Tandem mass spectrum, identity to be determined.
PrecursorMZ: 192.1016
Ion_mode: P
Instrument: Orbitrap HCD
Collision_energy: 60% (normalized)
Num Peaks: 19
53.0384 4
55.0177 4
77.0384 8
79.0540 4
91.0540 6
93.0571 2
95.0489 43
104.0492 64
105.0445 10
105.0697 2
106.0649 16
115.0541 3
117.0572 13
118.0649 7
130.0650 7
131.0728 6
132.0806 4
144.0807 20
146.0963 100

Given [M+H]+, one obtains M = 192.1016 - 1.0073 = 191.0943 Da.
The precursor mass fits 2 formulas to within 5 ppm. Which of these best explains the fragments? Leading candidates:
C11H13NO2 -1.6 ppm, 97%
C6H14ClN5 +2.9 ppm, 1%
Flag: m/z 146.0963 has no C6H14ClN5-derived formula; C11H13NO2 gives C10H12N+.
The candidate C11H13NO2 wins on explained fragment intensity; error -1.6 ppm, RDBE 6.
What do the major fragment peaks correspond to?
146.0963 C10H12N+, loss of formic acid (or H2O + CO) (CH2O2)
144.0807 C10H10N+, loss of CH4O2
131.0728 C9H9N+, loss of C2H5O2
130.0650 C9H8N+, loss of C2H6O2
118.0649 C8H8N+, loss of C3H6O2
117.0572 C8H7N+, loss of C3H7O2
106.0649 C7H8N+, loss of C4H6O2
104.0492 C7H6N+, loss of C4H8O2
77.0384 C6H5+, loss of C5H9NO2; phenyl
Fragment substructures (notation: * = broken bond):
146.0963 *C1CCCN1c1ccccc1
144.0807 *C1CCCN1c1ccccc1
131.0728 *CCCN(*)c1ccccc1
130.0650 *CCCN(*)c1ccccc1
These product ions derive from O=C(O)C1CCCN1c1ccccc1, molecular formula C11H13NO2.
